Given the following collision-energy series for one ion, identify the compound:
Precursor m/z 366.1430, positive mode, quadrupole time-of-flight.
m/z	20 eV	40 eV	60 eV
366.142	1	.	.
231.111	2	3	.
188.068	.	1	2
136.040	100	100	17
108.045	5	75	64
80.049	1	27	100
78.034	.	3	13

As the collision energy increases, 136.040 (C7H6NO2+) gives way to 80.049 (C5H6N+) as the dominant ion.
1. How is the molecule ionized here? [M+H]+
2. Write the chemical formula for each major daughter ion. 136.040 C7H6NO2+; 108.045 C6H6NO+; 80.049 C5H6N+; 78.034 C5H4N+
3. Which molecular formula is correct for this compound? C18H18F3N3O2
4. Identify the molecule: 1-(2-oxo-2-{4-[3-(trifluoromethyl)phenyl]piperazin-1-yl}ethyl)-1,2-dihydropyridin-2-one
5. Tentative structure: O=c1ccccn1CC(=O)N1CCN(c2cccc(C(F)(F)F)c2)CC1
